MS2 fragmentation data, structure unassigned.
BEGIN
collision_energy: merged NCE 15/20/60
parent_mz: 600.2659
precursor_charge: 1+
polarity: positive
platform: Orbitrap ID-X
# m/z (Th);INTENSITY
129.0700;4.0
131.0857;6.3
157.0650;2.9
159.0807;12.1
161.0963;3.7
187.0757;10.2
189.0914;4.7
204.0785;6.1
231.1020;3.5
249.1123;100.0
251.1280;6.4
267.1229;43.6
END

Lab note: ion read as [M+NH4]+, so M = 600.2659 - 18.0338 = 582.2321 Da.
Considering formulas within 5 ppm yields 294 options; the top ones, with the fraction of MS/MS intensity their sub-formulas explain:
C29H42O8S2 -0.1 ppm, 100%
C25H38F4N4O3S2 -0.1 ppm, 100%
C19H32F2N10O9 -0.2 ppm, 100%
C24H35ClN8O7 +0.6 ppm, 100%
C28H38O13 +1.4 ppm, 100%
Equal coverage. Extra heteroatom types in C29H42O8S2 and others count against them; C28H38O13 stands (+1.4 ppm, RDBE 10).
Annotated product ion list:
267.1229 C14H19O5+, loss of C14H23NO8
251.1280 C14H19O4+, loss of C14H23NO9
249.1123 C14H17O4+, loss of C14H25NO9
204.0785 C12H12O3+, loss of C16H30NO10
189.0914 C12H13O2+, loss of C16H29NO11
187.0757 C12H11O2+, loss of C16H31NO11
159.0807 C11H11O+, loss of C17H31NO12
For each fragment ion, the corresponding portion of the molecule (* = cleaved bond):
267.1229 *OCC1C(CO)Cc2cc(OC)c(O)c(OC)c2C1*
251.1280 *CC1C(CO)Cc2cc(OC)c(O)c(OC)c2C1*
249.1123 *CC1C(CO)Cc2cc(OC)c(O)c(OC)c2C1*
Natural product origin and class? Shikimates and Phenylpropanoids; Lignans; Arylnaphthalene and aryltetralin lignans
This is (-)-Lyoniresinol 9'-O-glucoside (C28H38O13): COc1cc(C2c3c(cc(OC)c(O)c3OC)CC(CO)C2COC2OC(CO)C(O)C(O)C2O)cc(OC)c1O
